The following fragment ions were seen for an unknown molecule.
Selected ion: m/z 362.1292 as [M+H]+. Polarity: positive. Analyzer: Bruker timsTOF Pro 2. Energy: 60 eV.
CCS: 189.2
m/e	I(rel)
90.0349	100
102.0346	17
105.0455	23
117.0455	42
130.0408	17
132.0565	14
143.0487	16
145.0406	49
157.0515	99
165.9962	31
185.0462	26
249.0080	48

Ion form [M+H]+; neutral M computed as 362.1292 - 1.0073 = 361.1219.
Considering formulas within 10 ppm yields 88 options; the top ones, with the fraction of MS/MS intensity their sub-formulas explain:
C16H17ClFN7 +0.3 ppm, 100%
C16H19N5O3S +2.9 ppm, 100%
C22H20NO2P -3.4 ppm, 100%
Coverage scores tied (C16H19N5O3S, C16H17ClFN7); formula set to C16H19N5O3S (+2.9 ppm, RDBE 10).
Interpretation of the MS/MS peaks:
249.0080 C9H5N4O3S+, loss of C7H15N
185.0462 C9H5N4O+, loss of C7H15NO2S
157.0515 C8H5N4+, loss of C8H15NO3S
Parts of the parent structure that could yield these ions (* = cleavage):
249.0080 *C(=O)c1nc2n(n1)-c1ccccc1S(=O)(=O)N2
Formula C16H19N5O3S - structure O=C(NC1CCCCCC1)c1nc2n(n1)-c1ccccc1S(=O)(=O)N2.
